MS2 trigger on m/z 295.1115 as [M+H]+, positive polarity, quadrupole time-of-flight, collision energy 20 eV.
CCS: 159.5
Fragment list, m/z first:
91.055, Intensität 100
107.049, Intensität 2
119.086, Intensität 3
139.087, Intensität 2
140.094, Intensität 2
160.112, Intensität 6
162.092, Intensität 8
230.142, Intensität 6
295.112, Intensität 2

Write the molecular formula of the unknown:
C14H18N2O3S
Q: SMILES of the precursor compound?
CC(C)c1noc(C(C)S(=O)(=O)Cc2ccccc2)n1
